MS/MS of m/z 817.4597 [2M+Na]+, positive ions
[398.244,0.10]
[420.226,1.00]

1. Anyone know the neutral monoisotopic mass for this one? 397.2365
2. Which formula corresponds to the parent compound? C23H31N3O3
3. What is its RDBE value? 10
4. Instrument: Bruker timsTOF Pro 2
5. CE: 40 eV
6. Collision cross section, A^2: 280.9
